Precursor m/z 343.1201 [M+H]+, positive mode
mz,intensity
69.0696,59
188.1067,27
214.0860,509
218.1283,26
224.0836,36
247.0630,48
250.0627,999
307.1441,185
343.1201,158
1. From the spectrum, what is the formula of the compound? C19H19ClN2O2
2. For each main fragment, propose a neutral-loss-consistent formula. 307.1441 C19H19N2O2+, 250.0627 C13H13ClNO2+, 247.0630 C13H12ClN2O+, 214.0860 C13H12NO2+, 69.0696 C5H9+
3. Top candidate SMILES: O=C(Nc1ccccc1)c1ccc(Cl)c(NC(=O)C2CCCC2)c1
4. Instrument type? Orbitrap ID-X
5. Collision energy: 30% (normalized)
